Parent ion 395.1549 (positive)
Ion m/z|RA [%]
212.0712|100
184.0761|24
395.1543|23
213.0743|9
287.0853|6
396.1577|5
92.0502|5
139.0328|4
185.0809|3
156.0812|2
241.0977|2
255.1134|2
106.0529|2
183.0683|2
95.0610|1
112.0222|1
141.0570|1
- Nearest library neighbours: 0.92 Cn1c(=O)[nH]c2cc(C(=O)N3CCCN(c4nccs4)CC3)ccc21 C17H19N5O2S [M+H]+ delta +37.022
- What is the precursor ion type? [M+H]+
- Which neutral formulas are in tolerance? C12H23ClN8O5 (-0.9 ppm), C21H22N4O2S (+3.2 ppm), C15H30ClF3N2S2 (-3.8 ppm); 142 CHNOPSFCl formulas within 10 ppm
- Formula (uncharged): C21H22N4O2S
- Assign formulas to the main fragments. 287.0853 C15H15N2O2S+; 212.0712 C13H10NO2+; 184.0761 C12H10NO+
- Rings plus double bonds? 13
- Functional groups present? amide; thioether; benzene ring; pyridine; pyrazole
- Compound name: 3-(1-methyl-1H-pyrazol-4-yl)-4-{4-[(5-methylpyridin-2-yl)oxy]benzoyl}thiomorpholine
- Structure, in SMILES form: Cc1ccc(Oc2ccc(C(=O)N3CCSCC3c3cnn(C)c3)cc2)nc1
- Instrument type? Bruker timsTOF Pro 2
- Collision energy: 20/40/60 eV combined
- Collision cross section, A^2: 190.6
